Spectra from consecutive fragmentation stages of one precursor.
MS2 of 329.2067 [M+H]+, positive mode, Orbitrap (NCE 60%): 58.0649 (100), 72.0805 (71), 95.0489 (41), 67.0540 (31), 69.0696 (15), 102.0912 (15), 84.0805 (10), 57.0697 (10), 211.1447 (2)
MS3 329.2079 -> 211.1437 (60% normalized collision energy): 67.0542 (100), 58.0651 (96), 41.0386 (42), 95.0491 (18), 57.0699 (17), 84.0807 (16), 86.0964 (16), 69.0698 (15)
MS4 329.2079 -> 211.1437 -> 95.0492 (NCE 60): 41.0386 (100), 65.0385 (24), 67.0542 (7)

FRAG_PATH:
C16H29N2O5+ -(C5H10O3)-> C11H19N2O2+
FORMULA	C16H28N2O5
CLASS	Amino acids, peptides, and analogues
SMILES	CCCC(NC(=O)OC(C)(C)C)C(OC(C)=O)C(=O)NC1CC1
